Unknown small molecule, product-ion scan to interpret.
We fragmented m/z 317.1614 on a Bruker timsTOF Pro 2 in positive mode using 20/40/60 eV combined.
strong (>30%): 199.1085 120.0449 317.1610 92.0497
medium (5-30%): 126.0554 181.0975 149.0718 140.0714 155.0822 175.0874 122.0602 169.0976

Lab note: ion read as [M+H]+, so M = 317.1614 - 1.0073 = 316.1541 Da.
Only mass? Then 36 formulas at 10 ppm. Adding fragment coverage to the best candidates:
C16H20N4O3 +1.8 ppm, 100%
C10H21N8O2P +5.1 ppm, 100%
C9H17FN10O2 +6.7 ppm, 100%
Equal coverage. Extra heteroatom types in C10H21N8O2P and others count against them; C16H20N4O3 stands (+1.8 ppm, RDBE 9).
Here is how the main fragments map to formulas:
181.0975 C9H13N2O2+, loss of C7H8N2O
175.0874 C10H11N2O+, loss of C6H10N2O2
155.0822 C7H11N2O2+, loss of C9H10N2O
149.0718 C8H9N2O+, loss of C8H12N2O2
140.0714 C7H10NO2+, loss of C9H11N3O
126.0554 C6H8NO2+, loss of C10H13N3O
122.0602 C7H8NO+, loss of C9H13N3O2
120.0449 C7H6NO+, loss of C9H15N3O2
92.0497 C6H6N+, loss of C10H15N3O3
Here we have N-methyl-1-[1-(4-methylpyridine-3-carbonyl)azetidin-3-yl]-5-oxopyrrolidine-3-carboxamide, C16H20N4O3, whose SMILES is CNC(=O)C1CC(=O)N(C2CN(C(=O)c3cnccc3C)C2)C1.
